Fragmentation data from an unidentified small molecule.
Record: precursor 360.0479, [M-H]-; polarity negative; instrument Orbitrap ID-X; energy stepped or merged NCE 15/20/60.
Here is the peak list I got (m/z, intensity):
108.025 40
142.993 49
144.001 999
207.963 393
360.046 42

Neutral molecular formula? C15H17ClFNO4S. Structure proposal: CCOC(=O)C1=CCCCC1S(=O)(=O)Nc1ccc(F)cc1Cl.
